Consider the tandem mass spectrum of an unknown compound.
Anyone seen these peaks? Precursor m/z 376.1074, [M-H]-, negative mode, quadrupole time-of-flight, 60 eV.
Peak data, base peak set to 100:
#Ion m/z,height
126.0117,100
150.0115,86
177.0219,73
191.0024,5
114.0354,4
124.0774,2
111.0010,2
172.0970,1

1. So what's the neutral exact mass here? 377.1142
2. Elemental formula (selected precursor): C18H19ClN3O4-
3. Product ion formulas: 177.0219 C9H6ClN2-
4. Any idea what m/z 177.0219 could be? C9H6ClN2-
5. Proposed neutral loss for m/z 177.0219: C9H13NO4
6. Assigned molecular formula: C18H20ClN3O4
7. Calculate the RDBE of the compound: 10
8. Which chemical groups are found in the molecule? carboxylic acid; amide; benzene ring; pyrazole; aryl chloride
9. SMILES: O=C(c1cnn(-c2ccc(Cl)cc2)c1)N(CCC(=O)O)C1CCOCC1
